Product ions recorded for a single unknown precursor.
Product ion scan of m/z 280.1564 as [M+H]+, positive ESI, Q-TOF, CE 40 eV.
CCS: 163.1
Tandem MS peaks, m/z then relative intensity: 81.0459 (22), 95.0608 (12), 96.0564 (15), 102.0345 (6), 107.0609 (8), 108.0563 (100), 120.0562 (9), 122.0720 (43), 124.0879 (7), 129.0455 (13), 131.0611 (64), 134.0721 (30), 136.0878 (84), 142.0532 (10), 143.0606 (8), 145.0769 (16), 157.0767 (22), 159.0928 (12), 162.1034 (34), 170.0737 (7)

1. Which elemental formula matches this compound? C16H17N5
2. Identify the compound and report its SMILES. c1(N2CCCN(c3cccnn3)CC2)ccc(C#N)cc1
